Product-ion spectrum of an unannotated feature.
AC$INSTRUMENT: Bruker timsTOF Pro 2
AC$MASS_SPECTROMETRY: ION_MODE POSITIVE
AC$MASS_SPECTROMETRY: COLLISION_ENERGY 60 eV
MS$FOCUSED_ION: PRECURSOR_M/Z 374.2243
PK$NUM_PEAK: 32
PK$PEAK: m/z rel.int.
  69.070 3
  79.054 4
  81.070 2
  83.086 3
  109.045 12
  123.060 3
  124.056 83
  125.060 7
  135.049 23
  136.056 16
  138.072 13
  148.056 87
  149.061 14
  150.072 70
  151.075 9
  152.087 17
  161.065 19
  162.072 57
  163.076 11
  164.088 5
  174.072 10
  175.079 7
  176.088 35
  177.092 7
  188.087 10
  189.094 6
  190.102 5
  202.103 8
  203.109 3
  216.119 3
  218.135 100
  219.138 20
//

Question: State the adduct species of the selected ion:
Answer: [M+H]+
Question: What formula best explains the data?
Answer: C21H28FN3O2
Question: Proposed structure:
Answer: CC(C(=O)N1CCCC(C(N)=O)C1)N1CC2(CCCC2)c2c(F)cccc21
